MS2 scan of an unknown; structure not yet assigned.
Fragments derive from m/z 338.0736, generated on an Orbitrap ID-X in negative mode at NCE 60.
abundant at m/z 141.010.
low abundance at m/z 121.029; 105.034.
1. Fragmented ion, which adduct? [M-H]-
2. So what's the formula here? C15H18ClN3O2S
3. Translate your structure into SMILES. n1nc(NC(=O)CCCOc2ccc(Cl)cc2C)sc1CC
